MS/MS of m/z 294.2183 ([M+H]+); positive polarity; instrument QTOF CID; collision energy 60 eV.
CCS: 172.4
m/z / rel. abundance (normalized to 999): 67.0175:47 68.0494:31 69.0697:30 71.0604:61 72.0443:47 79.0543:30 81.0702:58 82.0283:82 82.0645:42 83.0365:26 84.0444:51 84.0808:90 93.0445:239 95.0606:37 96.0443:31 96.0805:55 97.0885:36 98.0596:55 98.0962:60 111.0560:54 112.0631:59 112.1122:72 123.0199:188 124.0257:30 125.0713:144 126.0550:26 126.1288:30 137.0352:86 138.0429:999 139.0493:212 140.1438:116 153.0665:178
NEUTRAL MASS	293.2103
PRECURSOR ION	C16H28N3O2+
FRAGMENTS	153.0665 C7H9N2O2+, 140.1438 C9H18N+, 138.0429 C6H6N2O2+, 137.0352 C6H5N2O2+, 125.0713 C6H9N2O+, 93.0445 C5H5N2+, 84.0808 C5H10N+, 82.0283 C4H4NO+
DIAGNOSTIC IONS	84.0808 = tetrahydropyridinium (piperidine type)
FORMULA	C16H27N3O2
RDBE	5
GROUPS	amide, methoxy, piperidine, pyrazole
SMILES	CCCC1(C)CCCN(C(=O)c2c(C)nn(C)c2OC)C1
